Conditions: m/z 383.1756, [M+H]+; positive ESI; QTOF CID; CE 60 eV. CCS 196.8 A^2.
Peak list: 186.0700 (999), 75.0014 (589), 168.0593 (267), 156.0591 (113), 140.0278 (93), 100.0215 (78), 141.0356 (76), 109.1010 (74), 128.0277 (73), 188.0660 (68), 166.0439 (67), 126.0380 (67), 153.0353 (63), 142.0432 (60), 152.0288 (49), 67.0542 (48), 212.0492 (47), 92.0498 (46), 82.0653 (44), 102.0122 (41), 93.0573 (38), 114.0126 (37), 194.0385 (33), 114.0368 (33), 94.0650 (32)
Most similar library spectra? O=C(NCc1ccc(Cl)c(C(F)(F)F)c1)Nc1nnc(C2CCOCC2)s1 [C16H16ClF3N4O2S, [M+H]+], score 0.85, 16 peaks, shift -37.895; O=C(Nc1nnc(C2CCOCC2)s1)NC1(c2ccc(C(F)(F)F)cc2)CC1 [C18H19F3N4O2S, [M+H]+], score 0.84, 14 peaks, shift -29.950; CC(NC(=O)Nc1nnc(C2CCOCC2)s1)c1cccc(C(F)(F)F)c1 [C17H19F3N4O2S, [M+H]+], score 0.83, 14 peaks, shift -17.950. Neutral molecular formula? C17H26N4O4S. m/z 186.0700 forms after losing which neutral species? C10H15NO3. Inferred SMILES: N(C(=O)Nc1nnc(C2CCOCC2)s1)C(C)C1CC(C(=O)O)C1(C)C.
